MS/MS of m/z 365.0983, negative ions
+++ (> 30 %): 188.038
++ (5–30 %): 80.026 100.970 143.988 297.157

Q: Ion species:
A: [M-H]-
Q: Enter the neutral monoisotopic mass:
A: 366.1050
Q: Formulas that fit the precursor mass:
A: C17H19FN2O4S (+1.7 ppm), C10H16F2N8O3S (+5.9 ppm), C10H19F4N4O4P (-6.6 ppm), C14H20F6O2S (-8.9 ppm); 131 CHNOPSFCl formulas within 10 ppm
Q: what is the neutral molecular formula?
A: C17H19FN2O4S
Q: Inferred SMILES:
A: Cc1oc(C(=O)Nc2ccc(C3CC3)c(F)c2)cc1S(=O)(=O)N(C)C
Q: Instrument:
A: Bruker timsTOF Pro 2
Q: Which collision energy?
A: 40 eV
Q: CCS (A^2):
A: 199.1
